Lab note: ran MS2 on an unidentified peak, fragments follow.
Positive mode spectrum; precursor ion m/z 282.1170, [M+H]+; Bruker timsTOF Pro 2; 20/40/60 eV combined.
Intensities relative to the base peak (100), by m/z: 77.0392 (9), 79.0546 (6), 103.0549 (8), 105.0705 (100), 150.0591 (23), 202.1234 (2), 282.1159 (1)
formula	C14H19NO3S
smiles	C1(N(C)C(=O)Cc2ccccc2C)CCS(=O)(=O)C1
name	N-(1,1-dioxo-1lambda6-thiolan-3-yl)-N-methyl-2-(2-methylphenyl)acetamide
